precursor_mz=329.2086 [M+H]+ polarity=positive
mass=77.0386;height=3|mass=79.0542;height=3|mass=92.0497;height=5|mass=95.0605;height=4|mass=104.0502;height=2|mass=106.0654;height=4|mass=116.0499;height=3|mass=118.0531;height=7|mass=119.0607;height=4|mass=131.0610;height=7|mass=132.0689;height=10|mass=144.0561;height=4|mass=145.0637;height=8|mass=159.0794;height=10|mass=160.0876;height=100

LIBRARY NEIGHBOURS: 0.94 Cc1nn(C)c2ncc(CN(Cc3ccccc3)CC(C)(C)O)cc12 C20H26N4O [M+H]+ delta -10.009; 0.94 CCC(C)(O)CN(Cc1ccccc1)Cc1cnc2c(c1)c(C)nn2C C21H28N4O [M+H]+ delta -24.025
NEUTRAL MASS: 328.2012
FORMULA: C17H24N6O
FRAGMENTS: 160.0876 C9H10N3+; 132.0689 C8H8N2+; 118.0531 C7H6N2+
SMILES: Cc1nn(C)c2ncc(CN3CCCC(N4CCNC4=O)C3)cc12
INSTRUMENT: Bruker timsTOF Pro 2
COLLISION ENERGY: 60 eV
CCS: 181.1
